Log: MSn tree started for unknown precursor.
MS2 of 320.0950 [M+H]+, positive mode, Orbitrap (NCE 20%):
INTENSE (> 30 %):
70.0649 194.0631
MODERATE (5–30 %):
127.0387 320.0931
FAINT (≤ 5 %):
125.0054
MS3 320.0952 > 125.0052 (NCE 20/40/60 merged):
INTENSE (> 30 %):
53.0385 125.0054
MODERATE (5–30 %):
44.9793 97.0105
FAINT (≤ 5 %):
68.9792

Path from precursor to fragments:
C16H18NO4S+ -(C10H13NO3)-> C6H5OS+
{"formula": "C16H17NO4S", "smiles": "c1ccsc1CC(=O)N1CCC(Oc2cc(C)oc(=O)c2)C1"}
